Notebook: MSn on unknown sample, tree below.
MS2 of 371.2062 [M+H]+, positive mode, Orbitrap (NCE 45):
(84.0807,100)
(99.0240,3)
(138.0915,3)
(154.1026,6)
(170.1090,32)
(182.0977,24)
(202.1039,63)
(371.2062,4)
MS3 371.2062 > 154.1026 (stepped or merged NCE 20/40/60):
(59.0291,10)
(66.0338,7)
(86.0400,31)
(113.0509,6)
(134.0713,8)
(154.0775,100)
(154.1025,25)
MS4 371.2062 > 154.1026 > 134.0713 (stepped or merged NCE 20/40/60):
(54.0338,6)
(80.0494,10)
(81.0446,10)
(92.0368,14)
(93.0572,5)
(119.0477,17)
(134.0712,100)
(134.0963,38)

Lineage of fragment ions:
C18H26F3N4O+ -(C9H13F2N3O)-> C9H13FN+
So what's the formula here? C18H25F3N4O
Proposed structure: CC(C)c1ncnc(N(C)C2CCCN(C(=O)C3CC(F)(F)C3)C2)c1F
